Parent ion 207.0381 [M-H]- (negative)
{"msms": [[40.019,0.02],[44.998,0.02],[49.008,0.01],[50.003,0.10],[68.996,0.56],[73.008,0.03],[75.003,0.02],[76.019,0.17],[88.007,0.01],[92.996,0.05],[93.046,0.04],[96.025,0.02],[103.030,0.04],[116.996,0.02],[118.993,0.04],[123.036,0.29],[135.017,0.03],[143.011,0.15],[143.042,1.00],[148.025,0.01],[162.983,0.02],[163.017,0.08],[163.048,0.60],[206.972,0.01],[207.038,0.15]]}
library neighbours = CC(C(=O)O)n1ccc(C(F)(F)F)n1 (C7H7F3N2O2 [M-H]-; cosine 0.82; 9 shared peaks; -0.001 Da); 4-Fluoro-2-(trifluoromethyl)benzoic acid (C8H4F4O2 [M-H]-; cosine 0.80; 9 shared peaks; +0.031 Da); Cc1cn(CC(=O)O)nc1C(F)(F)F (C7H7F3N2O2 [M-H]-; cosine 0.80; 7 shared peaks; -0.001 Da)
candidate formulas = C5H12N4OS2 (+0.6 ppm), C10H6F2N2O (+2.7 ppm), C7H7F3N2O2 (-2.8 ppm); 4 CHNOPSFCl formulas within 5 ppm
formula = C7H7F3N2O2
smiles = Cc1cc(C(F)(F)F)nn1CC(=O)O
instrument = Orbitrap ID-X, MSn scans merged into one pseudo-MS2
collision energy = stepped or merged NCE 15/20/40/60
